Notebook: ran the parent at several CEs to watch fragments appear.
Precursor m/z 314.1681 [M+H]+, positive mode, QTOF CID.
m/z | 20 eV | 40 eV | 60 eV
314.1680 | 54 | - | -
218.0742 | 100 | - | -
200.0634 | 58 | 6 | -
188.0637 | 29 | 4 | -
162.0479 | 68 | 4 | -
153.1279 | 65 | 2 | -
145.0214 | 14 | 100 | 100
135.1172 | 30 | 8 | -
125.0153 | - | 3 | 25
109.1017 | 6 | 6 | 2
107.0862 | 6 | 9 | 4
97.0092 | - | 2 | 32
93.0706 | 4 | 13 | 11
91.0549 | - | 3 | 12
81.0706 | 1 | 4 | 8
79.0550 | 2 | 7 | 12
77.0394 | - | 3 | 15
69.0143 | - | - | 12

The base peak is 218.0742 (C8H10F2N3O2+) when the collision energy is low and 145.0214 (C5H3F2N2O+) when it is high.
formula: C15H21F2N3O2
smiles: O=C(NC1CCOC2(CCCCC2)C1)c1cc(C(F)F)[nH]n1
